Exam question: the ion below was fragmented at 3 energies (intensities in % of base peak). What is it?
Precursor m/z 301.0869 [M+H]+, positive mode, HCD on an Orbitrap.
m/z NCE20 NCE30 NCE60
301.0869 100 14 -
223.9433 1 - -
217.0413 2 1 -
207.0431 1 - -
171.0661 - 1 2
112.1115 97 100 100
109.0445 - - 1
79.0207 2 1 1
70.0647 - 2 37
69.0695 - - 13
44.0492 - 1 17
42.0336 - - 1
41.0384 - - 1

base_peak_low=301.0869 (C14H19Cl2N2O+); base_peak_high=112.1115 (C7H14N+)
{"fragments": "112.1115 C7H14N+, 70.0647 C4H8N+, 69.0695 C5H9+, 44.0492 C2H6N+", "formula": "C14H18Cl2N2O", "smiles": "CC1CCN(CC(=O)Nc2cc(Cl)ccc2Cl)CC1", "name": "N-(2,5-dichlorophenyl)-2-(4-methylpiperidin-1-yl)acetamide"}
